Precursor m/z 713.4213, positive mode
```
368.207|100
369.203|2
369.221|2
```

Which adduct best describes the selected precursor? [2M+Na]+. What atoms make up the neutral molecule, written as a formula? C18H27N5O2. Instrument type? Bruker timsTOF Pro 2. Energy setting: 40 eV. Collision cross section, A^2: 266.0.
